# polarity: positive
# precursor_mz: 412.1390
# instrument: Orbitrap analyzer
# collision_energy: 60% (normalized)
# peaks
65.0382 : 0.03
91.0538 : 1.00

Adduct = [M+H]+
Fragments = 91.0538 C7H7+
Formula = C22H21NO7
Groups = amide, methoxy, benzene ring
Smiles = COc1cc(NC(=O)c2cc(=O)c(OCc3ccccc3)co2)cc(OC)c1OC
